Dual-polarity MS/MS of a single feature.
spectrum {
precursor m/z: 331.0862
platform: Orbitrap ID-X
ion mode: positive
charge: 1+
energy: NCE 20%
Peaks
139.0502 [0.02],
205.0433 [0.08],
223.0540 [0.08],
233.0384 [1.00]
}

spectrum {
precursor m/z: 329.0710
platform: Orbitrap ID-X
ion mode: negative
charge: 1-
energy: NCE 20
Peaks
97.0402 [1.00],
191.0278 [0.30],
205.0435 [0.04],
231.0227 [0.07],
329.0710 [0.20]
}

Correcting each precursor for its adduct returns 330.0789 from 331.0862 as [M+H]+; 330.0783 from 329.0710 as [M-H]-.
FORMULA	C15H14N4O3S
FRAGMENTS	from the [M+H]+ precursor, 233.0384 C11H9N2O2S+; 205.0433 C10H9N2OS+
SMILES	s1c2c(c3c(=O)n(CC(=O)Nc4cc(C)on4)cnc13)CCC2
